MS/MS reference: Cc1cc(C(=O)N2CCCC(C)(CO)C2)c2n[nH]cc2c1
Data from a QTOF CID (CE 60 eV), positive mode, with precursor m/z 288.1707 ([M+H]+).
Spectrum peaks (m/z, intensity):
77.0398 (49)  104.0504 (100)  131.0611 (28)  159.0560 (21)
CCS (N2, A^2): 166.7
